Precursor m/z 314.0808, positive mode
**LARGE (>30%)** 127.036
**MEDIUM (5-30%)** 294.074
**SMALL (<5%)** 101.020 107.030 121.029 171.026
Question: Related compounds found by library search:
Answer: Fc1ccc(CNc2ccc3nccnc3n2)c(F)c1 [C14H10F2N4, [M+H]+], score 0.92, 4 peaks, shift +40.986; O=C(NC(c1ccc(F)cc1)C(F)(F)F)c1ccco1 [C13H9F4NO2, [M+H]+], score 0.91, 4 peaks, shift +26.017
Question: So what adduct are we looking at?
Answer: [M+H]+
Question: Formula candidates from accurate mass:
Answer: C7H14Cl2FN9 (+0.6 ppm), C14H12N5O2P (+2.1 ppm), C15H11F4NO2 (+3.0 ppm), C8H17ClN5O4P (+9.1 ppm); 62 CHNOPSFCl formulas within 10 ppm
Question: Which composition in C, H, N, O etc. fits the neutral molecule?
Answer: C15H11F4NO2
Question: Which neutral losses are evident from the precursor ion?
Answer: FH (hydrogen fluoride) to 294.074
Question: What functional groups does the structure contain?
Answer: amide; benzene ring; aryl fluoride
Question: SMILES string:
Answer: O=C(NCc1ccc(F)cc1F)c1ccccc1OC(F)F
Question: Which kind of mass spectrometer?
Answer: Bruker timsTOF Pro 2
Question: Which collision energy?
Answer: stepped 20/40/60 eV
Question: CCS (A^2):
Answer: 163.8
